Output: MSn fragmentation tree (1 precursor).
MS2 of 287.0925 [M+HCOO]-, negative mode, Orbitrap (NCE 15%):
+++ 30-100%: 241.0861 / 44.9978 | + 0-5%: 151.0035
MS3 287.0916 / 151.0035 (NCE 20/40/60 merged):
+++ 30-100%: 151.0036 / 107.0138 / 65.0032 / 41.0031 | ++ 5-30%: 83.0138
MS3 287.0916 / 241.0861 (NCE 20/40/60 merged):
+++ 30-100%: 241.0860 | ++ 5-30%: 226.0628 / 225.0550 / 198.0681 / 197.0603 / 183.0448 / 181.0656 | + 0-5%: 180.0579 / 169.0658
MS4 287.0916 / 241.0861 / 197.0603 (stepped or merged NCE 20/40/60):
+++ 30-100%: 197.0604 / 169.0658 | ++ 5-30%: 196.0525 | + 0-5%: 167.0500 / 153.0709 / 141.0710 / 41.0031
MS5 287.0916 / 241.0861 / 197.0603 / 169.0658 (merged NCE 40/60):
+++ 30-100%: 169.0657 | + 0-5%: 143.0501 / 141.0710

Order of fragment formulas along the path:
C16H15O5-, minus CH2O2 gives C15H13O3-, minus C2H4O gives C13H9O2-, minus CO gives C12H9O-
- Top-ranked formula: C15H14O3
- What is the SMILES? COc1cc(O)cc(C=Cc2cccc(O)c2)c1
- What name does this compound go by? Thunalbene
- Which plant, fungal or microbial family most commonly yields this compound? Orchidaceae
